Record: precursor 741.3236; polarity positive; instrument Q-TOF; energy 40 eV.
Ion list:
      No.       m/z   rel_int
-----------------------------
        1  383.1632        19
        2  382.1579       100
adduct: [2M+Na]+
formula: C19H25N3O2S
precursor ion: C38H50N6NaO4S2+
rdbe: 9
